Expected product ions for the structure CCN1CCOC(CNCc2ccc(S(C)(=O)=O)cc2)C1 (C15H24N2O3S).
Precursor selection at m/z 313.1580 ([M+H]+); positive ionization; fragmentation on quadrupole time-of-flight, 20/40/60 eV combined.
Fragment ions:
Intense | 107.050,313.159 [C15H25N2O3S+]
Moderate | 84.081 [C5H10N+],86.097 [C5H12N+],102.092 [C5H12NO+],116.108 [C6H14NO+],128.108 [C7H14NO+],169.033 [C8H9O2S+]
Faint | 72.081 [C4H10N+],77.039 [C6H5+],114.092 [C6H12NO+]
